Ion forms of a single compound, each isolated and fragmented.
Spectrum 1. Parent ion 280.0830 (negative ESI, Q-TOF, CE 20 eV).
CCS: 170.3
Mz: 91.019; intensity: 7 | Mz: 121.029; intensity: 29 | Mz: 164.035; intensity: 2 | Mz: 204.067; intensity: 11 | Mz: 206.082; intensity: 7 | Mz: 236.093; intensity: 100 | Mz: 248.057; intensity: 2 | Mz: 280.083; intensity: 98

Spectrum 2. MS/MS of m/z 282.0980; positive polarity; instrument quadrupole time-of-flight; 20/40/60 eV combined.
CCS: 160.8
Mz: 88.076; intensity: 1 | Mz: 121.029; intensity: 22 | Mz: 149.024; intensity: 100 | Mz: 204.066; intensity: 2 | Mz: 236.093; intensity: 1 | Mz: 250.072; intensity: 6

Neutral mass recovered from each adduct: 281.0903 from 280.0830 as [M-H]-; 281.0907 from 282.0980 as [M+H]+.
1. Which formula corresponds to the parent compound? C13H15NO6
2. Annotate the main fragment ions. from the [M+H]+ precursor, 250.072 C12H12NO5+, 149.024 C8H5O3+, 121.029 C7H5O2+
3. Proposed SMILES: COCCC(NC(=O)c1ccc2c(c1)OCO2)C(=O)O
